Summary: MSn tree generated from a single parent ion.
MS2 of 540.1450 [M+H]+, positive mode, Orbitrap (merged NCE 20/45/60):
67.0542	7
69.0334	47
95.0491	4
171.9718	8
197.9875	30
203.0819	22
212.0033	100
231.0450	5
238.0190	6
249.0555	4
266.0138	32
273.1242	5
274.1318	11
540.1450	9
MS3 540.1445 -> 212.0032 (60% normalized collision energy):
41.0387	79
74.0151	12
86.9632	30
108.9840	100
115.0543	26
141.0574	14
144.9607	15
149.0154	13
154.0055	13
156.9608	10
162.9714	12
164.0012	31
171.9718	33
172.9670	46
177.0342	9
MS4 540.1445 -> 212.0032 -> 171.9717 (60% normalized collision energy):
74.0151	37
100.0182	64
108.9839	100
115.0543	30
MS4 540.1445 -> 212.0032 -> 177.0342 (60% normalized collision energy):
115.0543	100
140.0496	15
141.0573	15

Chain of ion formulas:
C28H28Cl2N3O4+ -(C18H20N2O4)-> C10H8Cl2N+ -(C3H4)-> C7H4Cl2N+
C28H28Cl2N3O4+ -(C18H20N2O4)-> C10H8Cl2N+ -(Cl)-> C10H8ClN+
1. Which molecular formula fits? C28H27Cl2N3O4
2. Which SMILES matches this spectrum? Cn1cc(C(=O)O)c2ccc(N3CCC(OCc4c(-c5c(Cl)cccc5Cl)noc4C4CC4)CC3)cc21
